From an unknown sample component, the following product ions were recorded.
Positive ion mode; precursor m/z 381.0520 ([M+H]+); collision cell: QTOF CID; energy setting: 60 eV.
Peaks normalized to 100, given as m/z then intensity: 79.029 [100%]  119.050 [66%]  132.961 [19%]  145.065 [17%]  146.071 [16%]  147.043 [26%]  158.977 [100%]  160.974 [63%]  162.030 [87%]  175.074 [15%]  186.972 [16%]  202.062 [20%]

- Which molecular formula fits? C16H14Cl2N4O3
- Substructure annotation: amide; benzene ring; pyrrolidine; aryl chloride
- Compound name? 3-[3-(3,4-dichlorophenoxy)pyrrolidine-1-carbonyl]pyrazine-2-carboxamide
- Write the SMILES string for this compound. NC(=O)c1nccnc1C(=O)N1CCC(Oc2ccc(Cl)c(Cl)c2)C1
